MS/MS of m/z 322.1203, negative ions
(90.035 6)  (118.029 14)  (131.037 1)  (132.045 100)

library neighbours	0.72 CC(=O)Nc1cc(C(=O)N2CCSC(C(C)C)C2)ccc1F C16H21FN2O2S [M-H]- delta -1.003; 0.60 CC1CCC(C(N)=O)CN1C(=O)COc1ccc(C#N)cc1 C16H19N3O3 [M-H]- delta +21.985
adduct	[M-H]-
neutral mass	323.1270
formula	C18H17N3O3
fragments	132.045 C8H6NO-; 118.029 C7H4NO-; 90.035 C6H4N-
smiles	CCNC(=O)c1cccc(NC(=O)c2cc3nc(C)ccc3o2)c1
name	N-[3-(ethylcarbamoyl)phenyl]-5-methylfuro[3,2-b]pyridine-2-carboxamide
instrument	Bruker timsTOF Pro 2
collision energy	60 eV
ccs	187.5
